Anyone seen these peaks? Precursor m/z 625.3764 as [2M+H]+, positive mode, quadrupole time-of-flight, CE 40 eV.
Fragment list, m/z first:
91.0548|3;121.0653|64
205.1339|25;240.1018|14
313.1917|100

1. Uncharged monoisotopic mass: 312.1838
2. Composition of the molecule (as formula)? C19H24N2O2
3. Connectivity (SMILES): CCN(CC)C(=O)c1cccc(NCc2ccccc2OC)c1
